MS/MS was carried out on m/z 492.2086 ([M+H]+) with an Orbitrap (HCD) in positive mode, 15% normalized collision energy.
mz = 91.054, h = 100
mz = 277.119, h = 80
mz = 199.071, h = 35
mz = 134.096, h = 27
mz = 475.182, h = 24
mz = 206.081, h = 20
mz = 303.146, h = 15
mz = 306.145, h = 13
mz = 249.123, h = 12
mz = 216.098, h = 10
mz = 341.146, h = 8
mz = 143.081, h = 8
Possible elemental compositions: C17H34N9O2PS2 (-0.3 ppm), C18H33F4N5O2S2 (+0.3 ppm), C22H29N5O8 (-0.6 ppm), C25H28F3N3O4 (-3.8 ppm); 124 CHNOPSFCl formulas within 5 ppm
Neutral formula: C22H29N5O8
What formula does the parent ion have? C22H30N5O8+
What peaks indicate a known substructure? 91.054 = benzyl/tropylium
Structure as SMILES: C(=O)(NC(C)C(=O)NC(C)C(=O)NN(CC(N)=O)C(=O)C=CC(=O)OCC)OCc1ccccc1
